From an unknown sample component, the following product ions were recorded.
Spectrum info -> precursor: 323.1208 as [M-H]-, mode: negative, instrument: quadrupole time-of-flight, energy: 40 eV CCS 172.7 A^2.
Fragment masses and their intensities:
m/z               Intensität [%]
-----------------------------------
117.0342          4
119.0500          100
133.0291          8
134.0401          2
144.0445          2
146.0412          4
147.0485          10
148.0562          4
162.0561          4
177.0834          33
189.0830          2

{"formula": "C19H17FN2O2", "smiles": "O=C(NCCc1c[nH]c2cc(F)ccc12)C1COc2ccccc21"}
